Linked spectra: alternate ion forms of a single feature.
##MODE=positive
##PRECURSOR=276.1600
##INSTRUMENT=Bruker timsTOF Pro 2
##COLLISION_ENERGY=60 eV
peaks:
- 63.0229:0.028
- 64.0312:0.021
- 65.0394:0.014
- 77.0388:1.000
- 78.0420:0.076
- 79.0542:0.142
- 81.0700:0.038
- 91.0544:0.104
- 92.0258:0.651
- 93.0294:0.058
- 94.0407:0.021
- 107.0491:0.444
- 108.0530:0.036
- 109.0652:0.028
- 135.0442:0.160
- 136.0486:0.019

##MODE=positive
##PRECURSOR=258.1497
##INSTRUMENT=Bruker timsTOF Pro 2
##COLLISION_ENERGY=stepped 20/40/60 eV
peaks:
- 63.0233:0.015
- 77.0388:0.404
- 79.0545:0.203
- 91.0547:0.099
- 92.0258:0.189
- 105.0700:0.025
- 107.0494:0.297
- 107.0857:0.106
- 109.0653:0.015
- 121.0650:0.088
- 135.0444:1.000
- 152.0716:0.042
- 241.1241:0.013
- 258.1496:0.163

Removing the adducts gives 275.1527 from 276.1600 as [M+H]+; 275.1530 from 258.1497 as [M+H-H2O]+.
Question: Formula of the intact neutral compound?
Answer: C16H21NO3
Question: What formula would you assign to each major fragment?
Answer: from the [M+H]+ precursor, 135.0442 C8H7O2+; 107.0491 C7H7O+; 92.0258 C6H4O+; 79.0542 C6H7+; 77.0388 C6H5+
Question: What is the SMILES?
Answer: COc1cccc(C(=O)NCC2CC23CCOCC3)c1
Question: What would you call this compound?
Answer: 3-methoxy-N-({6-oxaspiro[2.5]octan-1-yl}methyl)benzamide
